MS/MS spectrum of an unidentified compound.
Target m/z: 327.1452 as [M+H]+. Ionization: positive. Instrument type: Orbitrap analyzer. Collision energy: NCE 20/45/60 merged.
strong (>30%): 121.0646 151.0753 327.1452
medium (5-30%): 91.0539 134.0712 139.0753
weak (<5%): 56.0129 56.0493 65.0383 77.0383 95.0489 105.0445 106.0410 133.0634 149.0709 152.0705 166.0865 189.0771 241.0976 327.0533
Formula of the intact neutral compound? C17H18N4O3. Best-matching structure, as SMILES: COc1ccc(CNC(=O)c2ccc3nc(C)cn3n2)c(OC)c1.
